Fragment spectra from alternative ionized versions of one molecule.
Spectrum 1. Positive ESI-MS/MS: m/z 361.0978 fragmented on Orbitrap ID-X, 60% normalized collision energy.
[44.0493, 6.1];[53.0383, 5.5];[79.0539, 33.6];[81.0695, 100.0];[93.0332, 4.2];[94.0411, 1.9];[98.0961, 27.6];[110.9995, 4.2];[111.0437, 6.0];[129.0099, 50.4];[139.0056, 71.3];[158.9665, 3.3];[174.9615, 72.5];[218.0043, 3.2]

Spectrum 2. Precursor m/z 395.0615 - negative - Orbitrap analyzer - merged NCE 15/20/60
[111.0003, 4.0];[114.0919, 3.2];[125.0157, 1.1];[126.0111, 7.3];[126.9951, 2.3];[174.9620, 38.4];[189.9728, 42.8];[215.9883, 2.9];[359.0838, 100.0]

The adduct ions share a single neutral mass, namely 360.0905 from 361.0978 as [M+H]+, 360.0921 from 395.0615 as [M+Cl]-.
- Which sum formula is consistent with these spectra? C15H21ClN2O4S
- Fragment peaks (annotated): from the [M+Cl]- precursor, 359.0838 C15H20ClN2O4S-, 189.9728 C6H5ClNO2S-, 174.9620 C6H4ClO2S-, 114.0919 C6H12NO-, 111.0003 C6H4Cl-
- Structure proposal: CC(NS(=O)(=O)c1ccc(Cl)cc1)C(=O)NCC1(O)CCCC1
